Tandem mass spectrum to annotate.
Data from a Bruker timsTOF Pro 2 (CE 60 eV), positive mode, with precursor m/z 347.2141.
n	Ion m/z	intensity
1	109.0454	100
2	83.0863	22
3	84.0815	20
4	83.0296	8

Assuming [M+H]+, subtracting the adduct gives 347.2141 - 1.0073 = 346.2068 Da for the neutral.
Of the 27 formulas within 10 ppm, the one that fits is C20H27FN2O2 (+3.4 ppm, RDBE 8).
Identify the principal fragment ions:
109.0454 C7H6F+, loss of C13H22N2O2; fluorobenzyl
84.0815 C5H10N+, loss of C15H18FNO2; tetrahydropyridinium (piperidine type)
83.0863 C6H11+, loss of C14H17FN2O2
Q: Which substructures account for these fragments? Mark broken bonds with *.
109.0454 *Cc1cccc(F)c1
84.0815 *C1CCN(*)CC1
83.0863 *C1CCCCC1
The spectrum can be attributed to N-{1-[2-(3-fluorophenyl)acetyl]piperidin-4-yl}cyclohexanecarboxamide, C20H27FN2O2, O=C(NC1CCN(C(=O)Cc2cccc(F)c2)CC1)C1CCCCC1.
Isomeric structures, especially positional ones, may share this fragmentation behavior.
